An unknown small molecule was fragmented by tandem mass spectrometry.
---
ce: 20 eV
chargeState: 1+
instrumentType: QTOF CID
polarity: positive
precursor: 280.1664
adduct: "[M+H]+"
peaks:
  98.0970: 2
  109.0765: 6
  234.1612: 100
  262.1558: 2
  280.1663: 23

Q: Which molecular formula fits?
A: C14H21N3O3
Q: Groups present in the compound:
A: carboxylic acid, amide, pyrazole
Q: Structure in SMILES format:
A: Cc1cc(C)n(CC(=O)NC2(C(=O)O)CCCCC2)n1
